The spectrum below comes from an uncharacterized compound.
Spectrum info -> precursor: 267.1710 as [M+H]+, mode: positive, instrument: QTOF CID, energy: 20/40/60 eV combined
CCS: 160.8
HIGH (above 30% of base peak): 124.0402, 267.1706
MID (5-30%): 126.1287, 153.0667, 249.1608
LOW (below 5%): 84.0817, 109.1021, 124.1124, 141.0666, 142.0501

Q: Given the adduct [M+H]+, what is the neutral mass? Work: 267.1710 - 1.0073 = 266.1637 Da.
Mass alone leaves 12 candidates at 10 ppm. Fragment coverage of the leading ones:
C7H22N8OS 0.0 ppm, 16%
C14H22N2O3 +2.6 ppm, 100%
C12H24F2N2S +3.4 ppm, 13%
C9H23ClN6O +5.8 ppm, 97%
C8H23N6O2P +6.4 ppm, 24%
Equal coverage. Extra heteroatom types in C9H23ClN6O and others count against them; C14H22N2O3 stands (+2.6 ppm, RDBE 5).
Fragment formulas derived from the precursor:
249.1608 C14H21N2O2+, loss of water (H2O)
153.0667 C7H9N2O2+, loss of C7H14O
126.1287 C8H16N+, loss of C6H7NO3
124.0402 C6H6NO2+, loss of C8H17NO
Rough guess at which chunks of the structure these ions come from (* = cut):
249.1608 *CC1(CCC)CCN(C(=O)c2ncoc2CC)C1
126.1287 *CC1(CCC)CCN(*)C1
124.0402 *C(=O)c1ncoc1CC
Assigned: [1-(5-ethyl-1,3-oxazole-4-carbonyl)-3-propylpyrrolidin-3-yl]methanol / C14H22N2O3 / CCCC1(CO)CCN(C(=O)c2ncoc2CC)C1
